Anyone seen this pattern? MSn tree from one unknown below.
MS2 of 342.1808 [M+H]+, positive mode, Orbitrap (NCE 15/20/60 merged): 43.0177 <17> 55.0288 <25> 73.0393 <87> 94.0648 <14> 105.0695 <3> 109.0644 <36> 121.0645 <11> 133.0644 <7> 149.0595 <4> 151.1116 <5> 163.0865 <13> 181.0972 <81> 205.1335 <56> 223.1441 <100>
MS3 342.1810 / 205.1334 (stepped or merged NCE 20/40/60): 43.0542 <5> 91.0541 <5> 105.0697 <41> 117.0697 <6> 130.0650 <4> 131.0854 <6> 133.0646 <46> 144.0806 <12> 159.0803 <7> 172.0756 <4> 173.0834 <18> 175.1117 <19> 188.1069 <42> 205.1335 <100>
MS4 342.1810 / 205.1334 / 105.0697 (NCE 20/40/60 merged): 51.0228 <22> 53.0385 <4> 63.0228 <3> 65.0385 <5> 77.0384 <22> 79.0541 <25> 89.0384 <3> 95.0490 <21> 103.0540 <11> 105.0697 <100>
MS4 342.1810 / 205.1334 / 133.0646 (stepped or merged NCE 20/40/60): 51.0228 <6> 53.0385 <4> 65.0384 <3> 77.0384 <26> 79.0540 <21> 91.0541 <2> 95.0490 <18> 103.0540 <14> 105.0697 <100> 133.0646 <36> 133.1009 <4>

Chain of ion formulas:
C19H24N3O3+, minus C7H7NO2 gives C12H17N2O+, minus C4H8N2O gives C8H9+
C19H24N3O3+, minus C7H7NO2 gives C12H17N2O+, minus C3H8N2 gives C9H9O+
1. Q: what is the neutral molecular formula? C19H23N3O3
2. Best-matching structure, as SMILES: Cc1ccc(C(C)C)c(OCC(=O)NNC(=O)Nc2ccccc2)c1
